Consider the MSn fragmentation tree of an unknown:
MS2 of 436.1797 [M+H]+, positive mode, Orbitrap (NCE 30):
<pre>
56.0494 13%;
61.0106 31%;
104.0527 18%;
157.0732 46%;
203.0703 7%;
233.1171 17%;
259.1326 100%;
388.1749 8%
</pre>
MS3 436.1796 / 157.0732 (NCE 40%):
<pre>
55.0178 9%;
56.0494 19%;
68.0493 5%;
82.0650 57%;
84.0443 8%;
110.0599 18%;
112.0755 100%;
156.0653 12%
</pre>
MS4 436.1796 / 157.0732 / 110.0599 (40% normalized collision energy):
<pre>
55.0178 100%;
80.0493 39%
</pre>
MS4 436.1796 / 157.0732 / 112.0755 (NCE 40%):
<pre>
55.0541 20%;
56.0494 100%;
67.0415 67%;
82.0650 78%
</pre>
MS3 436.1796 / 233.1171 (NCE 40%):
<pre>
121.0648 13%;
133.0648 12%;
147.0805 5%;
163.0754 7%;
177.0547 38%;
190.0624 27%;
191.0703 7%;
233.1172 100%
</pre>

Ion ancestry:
C22H30NO6S+, minus C15H19O3S gives C7H11NO3+, minus CH3O2 gives C6H8NO+
C22H30NO6S+, minus C15H19O3S gives C7H11NO3+, minus CHO2 gives C6H10NO+
C22H30NO6S+, minus C8H13NO3S gives C14H17O3+
Question: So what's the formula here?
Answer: C22H29NO6S
Question: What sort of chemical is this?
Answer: Organic acids and derivatives / Carboxylic acids and derivatives
Question: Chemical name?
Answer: EiM07-16990
Question: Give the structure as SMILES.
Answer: CCCCc1cc(=O)oc2c(C)c(OC(C)C(=O)NC(CCSC)C(=O)O)ccc12
